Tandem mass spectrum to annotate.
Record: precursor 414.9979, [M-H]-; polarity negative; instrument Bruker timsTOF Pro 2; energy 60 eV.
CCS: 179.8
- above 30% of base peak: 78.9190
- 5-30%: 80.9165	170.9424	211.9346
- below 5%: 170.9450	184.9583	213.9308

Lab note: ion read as [M-H]-, so M = 414.9979 + 1.0073 = 416.0052 Da.
Elemental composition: C15H17BrN2O5S, +2.5 ppm, RDBE 8.
Diagnostic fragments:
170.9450 C6H4BrO-, loss of C9H12N2O4S
78.9190 Br-, loss of C15H16N2O5S; bromide
The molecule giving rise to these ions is O=C(CN(C)S(=O)(=O)c1cc(Br)ccc1OC)NCc1ccco1 (C15H17BrN2O5S).
